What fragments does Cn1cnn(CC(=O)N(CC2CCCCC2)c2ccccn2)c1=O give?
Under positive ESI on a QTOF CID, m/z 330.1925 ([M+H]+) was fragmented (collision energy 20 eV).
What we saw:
strong (>30%): 112.0510 [C4H6N3O+] 191.1548 [C12H19N2+] 231.1498 [C14H19N2O+] 330.1929 [C17H24N5O2+]
medium (5-30%): 140.0460 [C5H6N3O2+]
weak (<5%): 135.0558 [C7H7N2O+] 139.0620 [C5H7N4O+] 203.1550 [C13H19N2+]
